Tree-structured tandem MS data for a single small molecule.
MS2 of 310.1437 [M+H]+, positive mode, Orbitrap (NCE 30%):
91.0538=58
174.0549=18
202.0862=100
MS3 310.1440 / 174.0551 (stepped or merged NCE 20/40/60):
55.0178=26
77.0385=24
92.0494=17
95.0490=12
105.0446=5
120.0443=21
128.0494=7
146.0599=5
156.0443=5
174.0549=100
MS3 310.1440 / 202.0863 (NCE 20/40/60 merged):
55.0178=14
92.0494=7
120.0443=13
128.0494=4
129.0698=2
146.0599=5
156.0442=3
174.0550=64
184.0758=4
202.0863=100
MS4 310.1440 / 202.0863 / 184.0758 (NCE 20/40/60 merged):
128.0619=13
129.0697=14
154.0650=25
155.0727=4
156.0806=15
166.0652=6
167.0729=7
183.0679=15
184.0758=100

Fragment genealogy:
C19H20NO3+, minus C9H12O gives C10H8NO2+
C19H20NO3+, minus C7H8O gives C12H12NO2+, minus H2O gives C12H10NO+
{"formula": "C19H19NO3", "smiles": "O=c1c(CCCOCc2ccccc2)c(O)[nH]c2ccccc12"}
